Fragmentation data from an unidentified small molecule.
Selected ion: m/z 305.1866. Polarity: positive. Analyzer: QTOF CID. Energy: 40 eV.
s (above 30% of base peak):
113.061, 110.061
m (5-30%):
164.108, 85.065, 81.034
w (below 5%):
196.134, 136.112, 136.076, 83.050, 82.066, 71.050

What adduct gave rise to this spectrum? [M+H]+. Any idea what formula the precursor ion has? C17H25N2O3+. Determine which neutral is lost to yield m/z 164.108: C7H11NO2. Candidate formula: C17H24N2O3. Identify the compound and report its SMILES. COCC1(C(=O)N2CCC(Oc3ccncc3C)CC2)CC1.
